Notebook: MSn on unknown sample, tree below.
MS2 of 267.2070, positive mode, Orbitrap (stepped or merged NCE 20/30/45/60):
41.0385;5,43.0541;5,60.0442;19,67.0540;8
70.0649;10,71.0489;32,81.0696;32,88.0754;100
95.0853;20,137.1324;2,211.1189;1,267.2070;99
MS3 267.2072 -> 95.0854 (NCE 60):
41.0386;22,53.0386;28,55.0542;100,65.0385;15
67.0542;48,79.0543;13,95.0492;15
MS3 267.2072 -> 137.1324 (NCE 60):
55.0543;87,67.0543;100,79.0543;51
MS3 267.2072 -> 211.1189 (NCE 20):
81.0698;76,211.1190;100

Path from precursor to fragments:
C15H27N2O2+ -(C8H16N2O2)-> C7H11+
C15H27N2O2+ -(C5H10N2O2)-> C10H17+
Adduct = [M+H]+
Formula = C15H26N2O2
Smiles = O=C(NC1CCOC1)NC1CCC2CCCCC2C1
